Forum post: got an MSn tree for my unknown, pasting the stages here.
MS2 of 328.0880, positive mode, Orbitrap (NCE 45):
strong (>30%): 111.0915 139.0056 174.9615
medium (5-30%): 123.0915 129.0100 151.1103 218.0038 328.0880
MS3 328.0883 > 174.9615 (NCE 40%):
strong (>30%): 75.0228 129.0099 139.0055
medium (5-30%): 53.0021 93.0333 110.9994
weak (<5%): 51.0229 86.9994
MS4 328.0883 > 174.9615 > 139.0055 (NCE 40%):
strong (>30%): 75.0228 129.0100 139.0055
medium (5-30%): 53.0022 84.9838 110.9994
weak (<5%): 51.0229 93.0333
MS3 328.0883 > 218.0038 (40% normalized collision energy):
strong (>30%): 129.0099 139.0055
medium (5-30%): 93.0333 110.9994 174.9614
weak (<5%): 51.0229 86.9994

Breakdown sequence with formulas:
C14H19ClN3O2S+ -(C8H15N3)-> C6H4ClO2S+
C14H19ClN3O2S+ -(C6H10N2)-> C8H9ClNO2S+
Adduct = [M+H]+
Formula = C14H18ClN3O2S
Smiles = Cc1nn(CCNS(=O)(=O)c2ccc(Cl)cc2)c(C)c1C
Name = [(4-chlorophenyl)sulfonyl][2-(3,4,5-trimethylpyrazolyl)ethyl]amine
